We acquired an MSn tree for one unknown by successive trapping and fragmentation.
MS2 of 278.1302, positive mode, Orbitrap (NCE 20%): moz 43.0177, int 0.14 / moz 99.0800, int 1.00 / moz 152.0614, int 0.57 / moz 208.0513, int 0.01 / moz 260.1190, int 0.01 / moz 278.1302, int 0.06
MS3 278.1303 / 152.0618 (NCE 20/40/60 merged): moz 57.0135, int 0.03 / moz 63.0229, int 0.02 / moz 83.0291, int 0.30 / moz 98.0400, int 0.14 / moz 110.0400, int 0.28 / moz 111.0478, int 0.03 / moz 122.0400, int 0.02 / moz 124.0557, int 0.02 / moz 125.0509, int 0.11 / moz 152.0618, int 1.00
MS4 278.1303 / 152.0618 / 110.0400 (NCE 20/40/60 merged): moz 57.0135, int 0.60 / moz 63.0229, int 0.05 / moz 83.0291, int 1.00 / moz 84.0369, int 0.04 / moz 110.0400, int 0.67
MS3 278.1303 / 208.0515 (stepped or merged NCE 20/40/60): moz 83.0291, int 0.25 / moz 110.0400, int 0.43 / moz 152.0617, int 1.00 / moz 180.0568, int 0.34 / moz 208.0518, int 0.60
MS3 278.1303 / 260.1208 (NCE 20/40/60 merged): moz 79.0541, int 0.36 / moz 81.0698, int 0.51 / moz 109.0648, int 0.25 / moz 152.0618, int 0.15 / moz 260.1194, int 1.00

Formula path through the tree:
C14H17FN3O2+, minus C7H10O2 gives C7H7FN3+, minus CH2N2 gives C6H5FN+
C14H17FN3O2+, minus C5H10 gives C9H7FN3O2+
C14H17FN3O2+, minus H2O gives C14H15FN3O+
Precursor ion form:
[M+H]+
Formula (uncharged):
C14H16FN3O2
Please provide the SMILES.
O1C(C)CC(C)C1C(=O)Nc1n[nH]c2cc(F)ccc12
